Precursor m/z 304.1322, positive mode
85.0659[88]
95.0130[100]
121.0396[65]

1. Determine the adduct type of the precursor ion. [M+Na]+
2. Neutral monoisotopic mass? 281.1427
3. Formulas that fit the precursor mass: C15H20FNO3 (+0.9 ppm), C11H19N7S (+2.5 ppm), C13H20ClN5 (+8.0 ppm), C8H23N7S2 (-9.4 ppm), C13H19F4NO (+9.6 ppm); 17 CHNOPSFCl formulas within 10 ppm
4. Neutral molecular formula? C15H20FNO3
5. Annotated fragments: 95.0130 C5H3O2+; 85.0659 C5H9O+
6. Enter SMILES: CC(Oc1cccc(F)c1)C(=O)NC(C)C1CCOC1
7. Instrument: Bruker timsTOF Pro 2
8. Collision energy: 40 eV
9. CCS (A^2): 175.3
